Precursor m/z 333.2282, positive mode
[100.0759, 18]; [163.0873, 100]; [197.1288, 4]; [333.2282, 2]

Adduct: [M+H]+
Formula: C18H28N4O2
Groups: amide; tertiary amine; morpholine; pyrrolidine; pyrazole
Smiles: Cn1nc2c(c1C(=O)N1CCC(CN3CCOCC3)C1)CCCC2
Instrument: Bruker timsTOF Pro 2
Collision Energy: 40 eV
Ccs: 189.5
